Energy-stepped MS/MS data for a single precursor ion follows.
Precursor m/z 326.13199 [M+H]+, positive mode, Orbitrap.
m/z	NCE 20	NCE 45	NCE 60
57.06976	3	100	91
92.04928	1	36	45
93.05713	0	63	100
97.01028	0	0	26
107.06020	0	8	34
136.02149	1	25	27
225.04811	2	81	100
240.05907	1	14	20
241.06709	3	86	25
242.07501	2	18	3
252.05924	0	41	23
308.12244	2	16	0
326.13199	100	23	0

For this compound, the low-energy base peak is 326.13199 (C18H20N3OS+) and the high-energy base peak is 93.05713 (C6H7N+).
Formula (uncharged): C18H19N3OS. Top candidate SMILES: CC(C)(C)C(=O)N(Cc1ccccn1)c1nc2ccccc2s1.
